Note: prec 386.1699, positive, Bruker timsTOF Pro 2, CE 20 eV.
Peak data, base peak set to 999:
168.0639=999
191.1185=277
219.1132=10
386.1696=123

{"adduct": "[M+H]+", "formula": "C18H22F3N3O3", "fragments": "191.1185 C11H15N2O+; 168.0639 C6H9F3NO+", "rdbe": "8", "groups": "amide; lactam; tertiary amine; benzene ring; piperazine; morpholine; trifluoromethyl", "smiles": "Cc1ccc(N2CCN(C(=O)C3COCCN3CC(F)(F)F)CC2=O)cc1", "name": "1-(4-methylphenyl)-4-[4-(2,2,2-trifluoroethyl)morpholine-3-carbonyl]piperazin-2-one"}
